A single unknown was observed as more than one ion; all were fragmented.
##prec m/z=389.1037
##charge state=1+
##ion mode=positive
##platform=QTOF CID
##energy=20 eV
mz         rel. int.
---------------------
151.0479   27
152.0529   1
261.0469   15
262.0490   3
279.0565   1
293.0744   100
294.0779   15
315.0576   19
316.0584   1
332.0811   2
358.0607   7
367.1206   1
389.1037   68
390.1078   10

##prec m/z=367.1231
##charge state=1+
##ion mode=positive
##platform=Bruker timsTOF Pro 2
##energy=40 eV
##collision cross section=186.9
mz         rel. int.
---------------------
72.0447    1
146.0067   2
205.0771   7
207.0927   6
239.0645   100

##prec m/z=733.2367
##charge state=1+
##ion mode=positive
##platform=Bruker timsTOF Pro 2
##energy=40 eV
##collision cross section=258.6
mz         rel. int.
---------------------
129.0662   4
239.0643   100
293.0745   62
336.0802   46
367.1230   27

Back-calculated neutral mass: 366.1145 from 389.1037 as [M+Na]+; 366.1158 from 367.1231 as [M+H]+; 366.1147 from 733.2367 as [2M+H]+.
Q: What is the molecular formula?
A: C19H18N4O2S
Q: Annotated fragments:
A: from the [2M+H]+ precursor, 336.0802 C18H14N3O2S+; 293.0745 C17H13N2OS+; 239.0643 C14H11N2S+; 129.0662 C5H9N2O2+
Q: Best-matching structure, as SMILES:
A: CNC(=O)NC(=O)CCSc1nnc(-c2ccccc2)c2ccccc12
Q: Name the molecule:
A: 3-methyl-1-{3-[(4-phenylphthalazin-1-yl)sulfanyl]propanoyl}urea
